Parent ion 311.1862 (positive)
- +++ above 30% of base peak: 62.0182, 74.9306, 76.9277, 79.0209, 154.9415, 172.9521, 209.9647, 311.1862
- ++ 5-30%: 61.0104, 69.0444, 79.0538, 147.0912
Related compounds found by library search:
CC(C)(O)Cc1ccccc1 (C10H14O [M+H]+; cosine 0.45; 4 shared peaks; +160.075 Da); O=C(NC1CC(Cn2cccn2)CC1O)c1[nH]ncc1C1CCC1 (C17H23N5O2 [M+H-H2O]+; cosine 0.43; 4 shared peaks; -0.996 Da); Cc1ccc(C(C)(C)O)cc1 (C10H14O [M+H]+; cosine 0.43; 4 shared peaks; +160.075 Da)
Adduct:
[M+H-H2O]+
Formula:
C18H24N4O2
Predicted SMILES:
O=C(NC1CC(Cn2cccn2)CC1O)c1cc2n(c1)CCCC2
Which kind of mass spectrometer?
Orbitrap ID-X, MSn scans merged into one pseudo-MS2
Collision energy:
stepped or merged NCE 20/30/40/60
